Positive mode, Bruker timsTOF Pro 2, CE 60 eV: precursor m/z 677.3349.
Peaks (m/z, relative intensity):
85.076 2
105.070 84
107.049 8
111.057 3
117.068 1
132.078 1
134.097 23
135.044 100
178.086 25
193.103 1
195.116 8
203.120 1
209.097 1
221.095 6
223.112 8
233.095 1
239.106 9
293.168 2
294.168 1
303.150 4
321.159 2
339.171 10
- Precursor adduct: [2M+H]+
- Propose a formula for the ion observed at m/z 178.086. C10H12NO2+
- Formula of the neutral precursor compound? C20H22N2O3
- Ring/double-bond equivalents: 11
- Compound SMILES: Cc1ccc(CN2CCC(NCc3ccc(C(=O)O)cc3)C2=O)cc1
